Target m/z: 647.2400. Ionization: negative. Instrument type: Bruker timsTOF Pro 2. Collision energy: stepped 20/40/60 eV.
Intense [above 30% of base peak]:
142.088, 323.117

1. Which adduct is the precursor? [2M-H]-
2. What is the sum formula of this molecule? C16H21ClN2O3
3. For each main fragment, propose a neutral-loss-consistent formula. 323.117 C16H20ClN2O3-, 142.088 C7H12NO2-
4. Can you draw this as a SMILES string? Cc1cc(CNC(=O)N2CC(C)CC(C(=O)O)C2)ccc1Cl
